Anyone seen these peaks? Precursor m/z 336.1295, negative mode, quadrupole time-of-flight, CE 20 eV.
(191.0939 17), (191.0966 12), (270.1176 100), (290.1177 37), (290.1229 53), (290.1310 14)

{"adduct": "[M+HCOO]-", "candidate_formulas": "C11H16F3N5O (+2.1 ppm), C10H21ClF3N3O (-4.2 ppm), C9H21N7S2 (+4.5 ppm), C11H19F2N5S (-5.6 ppm), C13H17N5O3 (-6.3 ppm); 17 CHNOPSFCl formulas within 10 ppm", "formula": "C11H16F3N5O", "smiles": "Cn1c(CNC(=O)NCC(F)(F)F)nnc1C1CCC1", "name": "1-[(5-cyclobutyl-4-methyl-4H-1,2,4-triazol-3-yl)methyl]-3-(2,2,2-trifluoroethyl)urea"}
